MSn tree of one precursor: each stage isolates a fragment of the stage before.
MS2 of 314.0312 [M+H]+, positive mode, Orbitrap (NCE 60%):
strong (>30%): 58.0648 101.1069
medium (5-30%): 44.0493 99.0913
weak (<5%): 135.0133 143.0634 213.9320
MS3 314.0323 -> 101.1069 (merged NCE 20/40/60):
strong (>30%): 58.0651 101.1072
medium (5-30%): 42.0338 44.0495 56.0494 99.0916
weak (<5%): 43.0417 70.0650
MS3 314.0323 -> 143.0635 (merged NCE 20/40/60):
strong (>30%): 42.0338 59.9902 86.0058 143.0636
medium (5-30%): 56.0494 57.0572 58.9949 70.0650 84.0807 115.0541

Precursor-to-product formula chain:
C12H17BrN3S+ -(C7H4BrNS)-> C5H13N2+
C12H17BrN3S+ -(C6H6BrN)-> C6H11N2S+
Formula: C12H16BrN3S
Smiles: CN1CCN(C(=S)Nc2ccc(Br)cc2)CC1
